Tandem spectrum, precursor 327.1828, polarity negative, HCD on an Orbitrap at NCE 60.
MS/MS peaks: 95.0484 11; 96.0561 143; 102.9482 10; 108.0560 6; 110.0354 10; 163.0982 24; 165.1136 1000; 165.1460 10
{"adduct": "[M-H]-", "neutral_mass": "328.1899", "formula": "C18H24N4O2", "smiles": "COc1ccc(CCC(=O)N2CCCC(c3n[nH]c(C)n3)C2)cc1", "name": "3-(4-METHOXYPHENYL)-1-[3-(5-METHYL-4H-1,2,4-TRIAZOL-3-YL)PIPERIDIN-1-YL]PROPAN-1-ONE"}
